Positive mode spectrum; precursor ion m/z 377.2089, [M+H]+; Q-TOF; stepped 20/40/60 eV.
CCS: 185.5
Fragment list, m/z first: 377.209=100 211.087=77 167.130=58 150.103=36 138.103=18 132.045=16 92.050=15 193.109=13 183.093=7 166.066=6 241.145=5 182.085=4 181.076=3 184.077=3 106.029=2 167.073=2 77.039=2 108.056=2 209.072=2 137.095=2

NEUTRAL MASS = 376.2012
PRECURSOR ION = C21H25N6O+
FORMULA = C21H24N6O
GROUPS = amide; aniline nitrogen; benzene ring; pyridine
SMILES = O=C(NCCc1nnc2n1CCCC2)c1ccccc1NCc1cccnc1
